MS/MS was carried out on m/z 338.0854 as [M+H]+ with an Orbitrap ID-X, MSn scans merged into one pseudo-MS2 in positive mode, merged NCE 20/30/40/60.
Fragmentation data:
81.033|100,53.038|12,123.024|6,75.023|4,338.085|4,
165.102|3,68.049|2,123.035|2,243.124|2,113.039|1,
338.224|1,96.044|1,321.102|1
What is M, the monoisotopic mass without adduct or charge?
337.0784
What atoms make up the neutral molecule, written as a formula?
C16H16FNO4S
Number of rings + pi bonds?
9
What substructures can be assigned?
amide, sulfone, benzene ring, pyrrolidine, furan, aryl fluoride
Propose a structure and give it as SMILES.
O=C(c1cccc(F)c1)N1CCC(S(=O)(=O)Cc2ccco2)C1
